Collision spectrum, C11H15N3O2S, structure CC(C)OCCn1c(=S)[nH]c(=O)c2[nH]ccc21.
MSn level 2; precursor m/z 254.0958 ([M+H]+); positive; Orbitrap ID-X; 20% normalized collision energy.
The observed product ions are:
(194.0385 100) C8H8N3OS+
(212.0492 32) C8H10N3O2S+
(254.0964 22) C11H16N3O2S+
